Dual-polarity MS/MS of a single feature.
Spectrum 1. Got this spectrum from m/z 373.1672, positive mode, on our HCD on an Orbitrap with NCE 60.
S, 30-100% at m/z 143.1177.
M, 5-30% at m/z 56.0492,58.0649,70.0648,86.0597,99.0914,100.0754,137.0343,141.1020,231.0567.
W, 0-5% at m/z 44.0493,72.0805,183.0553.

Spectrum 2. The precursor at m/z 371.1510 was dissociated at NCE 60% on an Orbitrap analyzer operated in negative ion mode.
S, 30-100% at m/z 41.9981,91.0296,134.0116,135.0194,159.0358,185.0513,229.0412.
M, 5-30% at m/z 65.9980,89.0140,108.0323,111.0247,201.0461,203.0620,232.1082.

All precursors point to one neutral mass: 372.1599 from 373.1672 as [M+H]+, 372.1583 from 371.1510 as [M-H]-.
Question: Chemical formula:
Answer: C19H21FN4O3
Question: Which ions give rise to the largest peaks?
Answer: from the [M+H]+ precursor, 231.0567 C12H8FN2O2+; 143.1177 C7H15N2O+; 137.0343 C6H5N2O2+; 70.0648 C4H8N+; 58.0649 C3H8N+
Question: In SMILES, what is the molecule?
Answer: O=C(Nc1ccc(Oc2ccc(F)cc2)nc1)N1CCN2CCOCC2C1
